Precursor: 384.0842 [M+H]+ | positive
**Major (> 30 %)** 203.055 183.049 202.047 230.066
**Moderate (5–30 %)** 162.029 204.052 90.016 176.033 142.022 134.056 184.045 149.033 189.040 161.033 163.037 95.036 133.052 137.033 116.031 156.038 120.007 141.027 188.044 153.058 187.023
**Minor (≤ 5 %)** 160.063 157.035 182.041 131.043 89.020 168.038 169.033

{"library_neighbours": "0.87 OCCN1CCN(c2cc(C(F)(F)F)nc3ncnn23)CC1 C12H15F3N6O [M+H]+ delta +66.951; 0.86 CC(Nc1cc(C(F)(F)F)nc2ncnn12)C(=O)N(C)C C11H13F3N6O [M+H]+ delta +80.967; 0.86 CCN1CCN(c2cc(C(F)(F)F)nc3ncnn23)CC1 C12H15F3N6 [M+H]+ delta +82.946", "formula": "C16H13ClF3N5O", "precursor_ion": "C16H14ClF3N5O+", "rdbe": "11", "groups": "benzene ring; morpholine; pyrimidine; trifluoromethyl; aryl chloride", "smiles": "FC(F)(F)c1cc(N2CCOC(c3cccc(Cl)c3)C2)n2ncnc2n1", "name": "2-(3-chlorophenyl)-4-[5-(trifluoromethyl)-[1,2,4]triazolo[1,5-a]pyrimidin-7-yl]morpholine", "instrument": "Bruker timsTOF Pro 2", "collision_energy": "60 eV", "ccs": "182.4"}
